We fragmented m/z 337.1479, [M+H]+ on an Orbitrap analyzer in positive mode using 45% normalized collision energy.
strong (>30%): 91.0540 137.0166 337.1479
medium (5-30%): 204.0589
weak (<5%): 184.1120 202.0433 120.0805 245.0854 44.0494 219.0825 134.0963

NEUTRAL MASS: 336.1409
CANDIDATE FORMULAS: C10H24Cl2F2N6 (-0.4 ppm), C19H20N4S (-0.7 ppm), C15H23ClF2N2O2 (-2.9 ppm); 28 CHNOPSFCl formulas within 5 ppm
FORMULA: C19H20N4S
FRAGMENTS: 245.0854 C12H13N4S+; 204.0589 C10H10N3S+; 202.0433 C10H8N3S+; 184.1120 C13H14N+; 137.0166 C6H5N2S+; 120.0805 C8H10N+; 91.0540 C7H7+
NEUTRAL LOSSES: C7H8 (toluene) to 245.0854
RDBE: 12
SMILES: c1ccc(CN2CC3CN(c4nc5cnccc5s4)CC3C2)cc1
